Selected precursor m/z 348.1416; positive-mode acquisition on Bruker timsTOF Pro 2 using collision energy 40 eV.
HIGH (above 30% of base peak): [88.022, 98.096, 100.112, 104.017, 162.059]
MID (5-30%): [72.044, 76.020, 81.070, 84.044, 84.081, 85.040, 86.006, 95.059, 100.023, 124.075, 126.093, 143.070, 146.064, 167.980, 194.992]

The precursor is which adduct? [M+H]+. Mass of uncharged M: 347.1337. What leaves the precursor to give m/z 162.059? C8H14N2OS. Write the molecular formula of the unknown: C14H25N3O3S2. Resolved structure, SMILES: N(CC1CC1)C(=O)C1CSCN1S(=O)(=O)N1CCCCCC1. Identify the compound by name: 3-(azepane-1-sulfonyl)-N-(cyclopropylmethyl)-1,3-thiazolidine-4-carboxamide.
